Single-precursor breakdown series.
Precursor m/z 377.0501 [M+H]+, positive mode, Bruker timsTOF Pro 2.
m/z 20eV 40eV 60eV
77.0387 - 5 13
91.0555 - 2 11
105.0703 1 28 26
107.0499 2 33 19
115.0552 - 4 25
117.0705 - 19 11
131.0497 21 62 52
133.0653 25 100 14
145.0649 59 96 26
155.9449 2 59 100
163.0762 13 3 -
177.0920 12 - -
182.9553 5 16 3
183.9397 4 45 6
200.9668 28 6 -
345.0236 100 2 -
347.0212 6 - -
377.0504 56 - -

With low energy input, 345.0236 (C16H14BrN2O2+) is the prominent product ion; with high energy input, 155.9449 (C5H3BrN+) is.
{"fragments": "345.0236 C16H14BrN2O2+; 200.9668 C6H6BrN2O+; 183.9397 C6H3BrNO+; 182.9553 C6H4BrN2+; 177.0920 C11H13O2+; 163.0762 C10H11O2+; 155.9449 C5H3BrN+; 145.0649 C10H9O+", "formula": "C17H17BrN2O3", "smiles": "COCC1(NC(=O)c2ncccc2Br)COc2ccccc2C1"}
